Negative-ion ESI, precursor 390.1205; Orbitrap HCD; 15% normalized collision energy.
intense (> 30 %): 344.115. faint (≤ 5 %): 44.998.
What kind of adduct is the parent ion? [M+HCOO]-. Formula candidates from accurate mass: C12H25Cl2N3O4 (+0.2 ppm), C11H25ClFN5S2 (-0.3 ppm), C19H15N5O2 (-0.8 ppm), C10H17FN9O2P (-1.1 ppm), C12H20F4N3O2P (-1.8 ppm); 33 CHNOPSFCl formulas within 5 ppm. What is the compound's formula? C19H15N5O2. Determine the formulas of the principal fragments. 344.115 C19H14N5O2-. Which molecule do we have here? N-(3-{3-[3-(1H-PYRAZOL-5-YL)PHENYL]-1,2,4-OXADIAZOL-5-YL}PHENYL)ACETAMIDE. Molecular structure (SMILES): CC(=O)Nc1cccc(-c2nc(-c3cccc(-c4ccn[nH]4)c3)no2)c1.
